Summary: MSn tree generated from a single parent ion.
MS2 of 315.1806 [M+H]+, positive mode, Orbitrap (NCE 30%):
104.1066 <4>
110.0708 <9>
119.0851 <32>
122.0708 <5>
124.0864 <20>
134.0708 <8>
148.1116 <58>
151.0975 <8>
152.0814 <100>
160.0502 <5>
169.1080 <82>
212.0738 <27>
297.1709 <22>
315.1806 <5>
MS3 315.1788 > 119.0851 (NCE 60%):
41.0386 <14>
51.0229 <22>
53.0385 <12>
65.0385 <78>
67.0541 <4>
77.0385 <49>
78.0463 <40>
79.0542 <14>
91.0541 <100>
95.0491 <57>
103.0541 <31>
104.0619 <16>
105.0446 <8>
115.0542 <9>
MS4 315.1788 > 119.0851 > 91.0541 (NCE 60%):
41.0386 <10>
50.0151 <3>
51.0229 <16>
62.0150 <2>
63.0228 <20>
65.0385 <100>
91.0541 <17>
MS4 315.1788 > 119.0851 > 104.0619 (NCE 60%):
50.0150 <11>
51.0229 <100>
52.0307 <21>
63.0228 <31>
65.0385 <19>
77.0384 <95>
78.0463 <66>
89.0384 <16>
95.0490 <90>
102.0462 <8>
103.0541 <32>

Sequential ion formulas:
C17H23N4O2+ -(C8H12N4O2)-> C9H11+ -(C2H4)-> C7H7+
C17H23N4O2+ -(C8H12N4O2)-> C9H11+ -(CH3)-> C8H8+
FORMULA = C17H22N4O2
SMILES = Cc1nc(C2COCC2NC(=O)Cc2ccc(C)c(C)c2)n[nH]1
